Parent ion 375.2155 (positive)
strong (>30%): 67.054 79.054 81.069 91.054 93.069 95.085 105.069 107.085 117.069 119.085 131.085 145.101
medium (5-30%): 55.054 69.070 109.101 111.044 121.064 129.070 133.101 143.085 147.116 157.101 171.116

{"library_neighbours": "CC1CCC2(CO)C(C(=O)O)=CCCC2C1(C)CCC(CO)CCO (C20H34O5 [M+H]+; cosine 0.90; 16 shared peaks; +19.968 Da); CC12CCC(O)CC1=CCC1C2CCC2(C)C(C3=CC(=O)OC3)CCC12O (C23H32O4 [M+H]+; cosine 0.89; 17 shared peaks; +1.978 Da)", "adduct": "[M+H-H2O]+", "neutral_mass": "392.2199", "formula": "C22H32O6", "fragments": "131.085 C10H11+; 105.069 C8H9+; 93.069 C7H9+; 91.054 C7H7+; 79.054 C6H7+", "class": "Lipids and lipid-like molecules > Prenol lipids", "groups": "ester, lactone, alcohol", "smiles": "C12CC(O)C=C(CO)C1(COC(C)=O)CCC(C)C2(C)CCC1=CC(=O)OC1", "name": "Blinin", "instrument": "Orbitrap ID-X", "collision_energy": "NCE 60"}
